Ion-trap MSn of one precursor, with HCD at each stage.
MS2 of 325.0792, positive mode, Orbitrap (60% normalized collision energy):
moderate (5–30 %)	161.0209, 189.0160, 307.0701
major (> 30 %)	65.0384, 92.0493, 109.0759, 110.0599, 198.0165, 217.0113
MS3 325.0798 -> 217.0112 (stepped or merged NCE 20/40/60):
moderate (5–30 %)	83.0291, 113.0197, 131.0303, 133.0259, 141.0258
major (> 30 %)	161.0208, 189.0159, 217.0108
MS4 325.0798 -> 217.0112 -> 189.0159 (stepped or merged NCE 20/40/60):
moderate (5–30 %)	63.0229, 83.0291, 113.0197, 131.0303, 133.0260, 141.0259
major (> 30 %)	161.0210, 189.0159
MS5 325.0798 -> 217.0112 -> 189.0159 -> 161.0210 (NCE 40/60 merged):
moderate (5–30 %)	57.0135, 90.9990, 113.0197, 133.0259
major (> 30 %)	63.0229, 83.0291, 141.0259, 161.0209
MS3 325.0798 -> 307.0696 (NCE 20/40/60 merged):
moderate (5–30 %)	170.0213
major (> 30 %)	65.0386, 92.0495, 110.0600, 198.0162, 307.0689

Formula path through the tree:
C15H12F3N2O3+ -(C6H8N2)-> C9H4F3O3+ -(CO)-> C8H4F3O2+ -(CO)-> C7H4F3O+
C15H12F3N2O3+ -(H2O)-> C15H10F3N2O2+
adduct	[M+H]+
formula	C15H11F3N2O3
class	Trifluoromethylbenzenes
smiles	Cc1cccc(NC(=O)c2ccc(C(F)(F)F)cc2C(=O)O)n1
